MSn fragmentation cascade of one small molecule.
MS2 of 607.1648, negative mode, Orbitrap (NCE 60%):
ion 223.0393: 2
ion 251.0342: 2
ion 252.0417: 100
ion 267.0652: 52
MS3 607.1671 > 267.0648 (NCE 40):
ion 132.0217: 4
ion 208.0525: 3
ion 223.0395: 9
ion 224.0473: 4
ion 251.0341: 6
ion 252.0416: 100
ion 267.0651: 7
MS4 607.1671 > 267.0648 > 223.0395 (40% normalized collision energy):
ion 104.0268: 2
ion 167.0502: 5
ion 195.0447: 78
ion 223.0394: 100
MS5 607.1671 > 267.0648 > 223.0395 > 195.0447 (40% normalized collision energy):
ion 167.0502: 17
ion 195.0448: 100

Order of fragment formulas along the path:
C28H31O15- -(C12H20O11)-> C16H11O4- -(C2H4O)-> C14H7O3- -(CO)-> C13H7O2-
Question: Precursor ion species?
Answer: [M+HCOO]-
Question: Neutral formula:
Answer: C27H30O13
Question: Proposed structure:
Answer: c12ccc(OC3OC(CO)C(O)C(O)C3OC3OCC(O)(CO)C3O)cc1occ(-c1ccc(OC)cc1)c2=O
Question: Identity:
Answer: Glycyroside
Question: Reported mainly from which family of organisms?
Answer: Fabaceae
